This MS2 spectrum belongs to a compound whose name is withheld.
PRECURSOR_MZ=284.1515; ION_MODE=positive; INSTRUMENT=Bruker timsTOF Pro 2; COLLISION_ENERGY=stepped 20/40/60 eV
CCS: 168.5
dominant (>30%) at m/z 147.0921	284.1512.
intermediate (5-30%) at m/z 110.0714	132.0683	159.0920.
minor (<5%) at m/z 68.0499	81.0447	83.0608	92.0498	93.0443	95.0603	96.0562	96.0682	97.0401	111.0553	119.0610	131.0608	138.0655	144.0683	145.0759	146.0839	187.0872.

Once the [M+H]+ adduct is accounted for, M = 284.1515 - 1.0073 = 283.1442 Da.
10 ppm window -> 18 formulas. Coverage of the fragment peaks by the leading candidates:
C12H18FN5O2 -0.8 ppm, 97%
C13H22N3O2P -2.6 ppm, 97%
C15H17N5O +3.2 ppm, 99%
C14H22ClN3O -3.2 ppm, 75%
C12H21N5OS -8.7 ppm, 97%
Looks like C15H17N5O is the answer: fragments fit, +3.2 ppm, RDBE 10.
Top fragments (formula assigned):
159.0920 C10H11N2+, loss of C5H7N3O
147.0921 C9H11N2+, loss of C6H7N3O
145.0759 C9H9N2+, loss of C6H9N3O
132.0683 C8H8N2+, loss of C7H10N3O
131.0608 C8H7N2+, loss of C7H11N3O
119.0610 C7H7N2+, loss of C8H11N3O
110.0714 C5H8N3+, loss of C10H10N2O
It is 2-(2-ethyl-1H-1,3-benzodiazol-1-yl)-N-(1-methyl-1H-pyrazol-4-yl)acetamide, C15H17N5O; SMILES string CCc1nc2ccccc2n1CC(=O)Nc1cnn(C)c1.
